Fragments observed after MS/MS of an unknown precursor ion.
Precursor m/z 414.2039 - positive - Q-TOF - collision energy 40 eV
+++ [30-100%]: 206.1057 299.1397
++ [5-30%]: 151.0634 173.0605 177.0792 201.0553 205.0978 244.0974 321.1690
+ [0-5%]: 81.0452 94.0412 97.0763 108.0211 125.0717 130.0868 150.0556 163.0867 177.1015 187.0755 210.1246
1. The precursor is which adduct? [M+H]+
2. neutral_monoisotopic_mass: 413.1951
3. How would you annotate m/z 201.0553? C12H9O3+
4. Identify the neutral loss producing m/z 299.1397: C5H9NO2
5. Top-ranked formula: C22H27N3O5
6. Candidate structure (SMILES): O=C(CN1CCN(C(=O)c2ccc(COc3ccccc3)o2)CC1)N1CCOCC1
7. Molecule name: 1-(morpholin-4-yl)-2-{4-[5-(phenoxymethyl)furan-2-carbonyl]piperazin-1-yl}ethan-1-one
